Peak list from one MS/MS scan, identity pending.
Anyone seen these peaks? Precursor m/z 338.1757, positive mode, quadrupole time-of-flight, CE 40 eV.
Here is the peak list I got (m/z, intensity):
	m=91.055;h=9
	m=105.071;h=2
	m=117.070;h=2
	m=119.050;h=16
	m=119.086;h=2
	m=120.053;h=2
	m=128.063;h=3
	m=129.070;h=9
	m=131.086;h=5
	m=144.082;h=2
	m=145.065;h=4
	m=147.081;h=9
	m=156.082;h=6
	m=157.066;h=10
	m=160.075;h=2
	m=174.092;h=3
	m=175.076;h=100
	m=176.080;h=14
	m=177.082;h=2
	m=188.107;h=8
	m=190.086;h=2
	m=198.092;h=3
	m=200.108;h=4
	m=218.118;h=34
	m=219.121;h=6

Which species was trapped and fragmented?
[M+H]+
Elemental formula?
C21H23NO3
What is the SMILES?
O=C(c1cccc(C2CCOC2)c1)N1CCOCC1c1ccccc1
Exam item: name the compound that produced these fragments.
4-[3-(oxolan-3-yl)benzoyl]-3-phenylmorpholine
